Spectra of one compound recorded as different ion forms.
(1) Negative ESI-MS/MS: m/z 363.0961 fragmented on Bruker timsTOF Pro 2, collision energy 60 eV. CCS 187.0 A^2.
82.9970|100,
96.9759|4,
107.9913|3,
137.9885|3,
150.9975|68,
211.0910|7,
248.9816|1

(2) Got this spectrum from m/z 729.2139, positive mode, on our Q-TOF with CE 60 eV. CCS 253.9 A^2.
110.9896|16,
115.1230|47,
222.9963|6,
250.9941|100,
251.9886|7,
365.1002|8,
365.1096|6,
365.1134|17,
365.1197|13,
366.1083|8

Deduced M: 364.1034 from 363.0961 as [M-H]-; 364.1033 from 729.2139 as [2M+H]+.
1. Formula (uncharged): C16H20N4O2S2
2. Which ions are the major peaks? from the [M-H]- precursor, 150.9975 C6H3N2OS-, 82.9970 C4H3S-
3. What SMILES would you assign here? CCN1CCN(C(=O)Cc2csc(NC(=O)c3cccs3)n2)CC1
